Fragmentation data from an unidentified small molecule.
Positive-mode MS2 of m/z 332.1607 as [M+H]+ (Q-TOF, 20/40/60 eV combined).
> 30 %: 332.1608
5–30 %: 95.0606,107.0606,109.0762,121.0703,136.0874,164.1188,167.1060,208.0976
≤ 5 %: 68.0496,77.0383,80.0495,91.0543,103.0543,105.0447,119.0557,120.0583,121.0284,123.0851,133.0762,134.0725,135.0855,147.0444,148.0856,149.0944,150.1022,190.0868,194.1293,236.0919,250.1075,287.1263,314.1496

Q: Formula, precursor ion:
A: C17H22N3O4+
Q: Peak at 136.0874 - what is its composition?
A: C7H10N3+
Q: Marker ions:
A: 77.0383 = phenyl
Q: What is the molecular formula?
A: C17H21N3O4
Q: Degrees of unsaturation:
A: 9
Q: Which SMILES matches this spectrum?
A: Cn1cc(C2CN(CCOc3cccc(C(=O)O)c3)CCO2)cn1
